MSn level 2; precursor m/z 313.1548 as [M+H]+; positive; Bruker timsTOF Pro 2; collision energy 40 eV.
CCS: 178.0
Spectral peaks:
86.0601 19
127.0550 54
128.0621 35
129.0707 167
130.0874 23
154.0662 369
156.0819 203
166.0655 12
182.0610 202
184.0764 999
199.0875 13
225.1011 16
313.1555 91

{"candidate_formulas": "C18H20N2O3 (+0.4 ppm), C16H22F2N2S (+1.1 ppm), C15H21FN2O4 (-3.2 ppm); 38 CHNOPSFCl formulas within 10 ppm", "formula": "C18H20N2O3", "fragments": "184.0764 C12H10NO+; 182.0610 C12H8NO+; 156.0819 C11H10N+; 154.0662 C11H8N+", "smiles": "CC1COC(CO)CN1C(=O)c1cncc(-c2ccccc2)c1"}
